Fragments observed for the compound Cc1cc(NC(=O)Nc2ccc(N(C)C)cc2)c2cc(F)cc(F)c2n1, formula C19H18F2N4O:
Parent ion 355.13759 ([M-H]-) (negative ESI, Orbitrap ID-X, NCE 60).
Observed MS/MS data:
mz  rel. int.
153.02687  10
173.05190  5
193.05806  100
